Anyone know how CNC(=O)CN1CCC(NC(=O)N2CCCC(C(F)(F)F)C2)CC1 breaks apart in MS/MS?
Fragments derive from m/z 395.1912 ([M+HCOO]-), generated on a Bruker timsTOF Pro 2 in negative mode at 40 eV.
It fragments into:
m/z | relative abundance | Ion
--- | --- | ---
139.0877 | 0.37 | C7H11N2O-
168.1106 | 0.11 | 
196.1092 | 1.00 | C9H14N3O2-
309.1663 | 0.08 | 
329.1816 | 0.16 | 
CCS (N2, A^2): 192.8
